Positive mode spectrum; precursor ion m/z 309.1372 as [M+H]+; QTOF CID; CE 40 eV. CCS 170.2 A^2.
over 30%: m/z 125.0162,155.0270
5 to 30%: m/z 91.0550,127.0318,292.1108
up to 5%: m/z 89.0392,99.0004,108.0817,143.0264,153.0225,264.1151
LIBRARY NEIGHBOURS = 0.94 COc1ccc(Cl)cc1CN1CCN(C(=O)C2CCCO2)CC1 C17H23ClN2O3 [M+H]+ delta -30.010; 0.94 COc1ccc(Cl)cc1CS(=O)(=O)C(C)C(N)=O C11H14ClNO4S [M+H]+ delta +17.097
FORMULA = C16H21ClN2O2
FRAGMENTS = 155.0270 C8H8ClO+, 127.0318 C7H8Cl+, 125.0162 C7H6Cl+
SMILES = C1CCC2CN(Cc3cc(Cl)ccc3OC)CC12C(N)=O
NAME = rac-(3aR,6aR)-2-[(5-chloro-2-methoxyphenyl)methyl]-octahydrocyclopenta[c]pyrrole-3a-carboxamide
